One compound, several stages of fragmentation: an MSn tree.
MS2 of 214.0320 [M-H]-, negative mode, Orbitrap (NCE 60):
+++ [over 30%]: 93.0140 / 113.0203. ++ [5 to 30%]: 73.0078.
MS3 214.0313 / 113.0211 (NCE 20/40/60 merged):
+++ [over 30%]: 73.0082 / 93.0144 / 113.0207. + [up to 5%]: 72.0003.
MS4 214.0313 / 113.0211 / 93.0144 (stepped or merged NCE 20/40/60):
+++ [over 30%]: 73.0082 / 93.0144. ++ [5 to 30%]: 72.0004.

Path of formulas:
C9H6F2NO3-, minus C3H3NO3 gives C6H3F2-, minus FH gives C6H2F-
FORMULA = C9H7F2NO3
SMILES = O=C(O)CNC(=O)c1ccc(F)c(F)c1
NAME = 2-[(3,4-difluorophenyl)formamido]acetic acid
